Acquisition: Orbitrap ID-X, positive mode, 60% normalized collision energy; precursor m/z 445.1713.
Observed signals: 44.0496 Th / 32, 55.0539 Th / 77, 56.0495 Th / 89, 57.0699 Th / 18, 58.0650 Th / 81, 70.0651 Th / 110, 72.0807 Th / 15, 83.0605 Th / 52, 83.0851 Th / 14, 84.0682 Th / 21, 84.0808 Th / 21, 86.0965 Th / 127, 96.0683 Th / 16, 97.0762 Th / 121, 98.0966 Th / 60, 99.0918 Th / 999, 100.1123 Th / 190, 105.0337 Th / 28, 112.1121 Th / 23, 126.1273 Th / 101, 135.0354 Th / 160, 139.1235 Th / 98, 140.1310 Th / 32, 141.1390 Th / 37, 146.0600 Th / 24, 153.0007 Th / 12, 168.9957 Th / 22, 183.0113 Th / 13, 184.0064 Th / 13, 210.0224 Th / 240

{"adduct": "[M+H]+", "formula": "C22H25FN4O3S", "smiles": "CCCCN1CCN(S(=O)(=O)c2ccccc2-c2nc(-c3ccc(F)cc3)no2)CC1", "name": "1-BUTYL-4-{2-[3-(4-FLUOROPHENYL)-1,2,4-OXADIAZOL-5-YL]BENZENESULFONYL}PIPERAZINE"}
